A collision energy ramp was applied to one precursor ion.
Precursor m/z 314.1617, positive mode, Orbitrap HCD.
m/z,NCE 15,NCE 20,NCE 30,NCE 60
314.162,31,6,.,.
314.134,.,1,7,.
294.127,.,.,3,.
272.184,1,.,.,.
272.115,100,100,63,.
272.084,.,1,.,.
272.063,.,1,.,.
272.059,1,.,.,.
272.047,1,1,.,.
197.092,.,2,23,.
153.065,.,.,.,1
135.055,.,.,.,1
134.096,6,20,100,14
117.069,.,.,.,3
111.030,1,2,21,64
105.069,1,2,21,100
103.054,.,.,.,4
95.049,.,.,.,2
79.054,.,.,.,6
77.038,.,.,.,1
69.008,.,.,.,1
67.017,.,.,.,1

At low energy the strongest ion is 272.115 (C13H14N5O2+), but at high energy 105.069 (C8H9+) outgrows it.
By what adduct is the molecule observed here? [M+H]+. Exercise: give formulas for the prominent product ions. 272.115 C13H14N5O2+, 134.096 C9H12N+, 111.030 C3H3N4O+, 105.069 C8H9+. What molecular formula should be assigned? C16H19N5O2. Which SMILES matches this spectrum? CC(C)n1ncnc1N1C(=O)CN(CCc2ccccc2)C1=O.
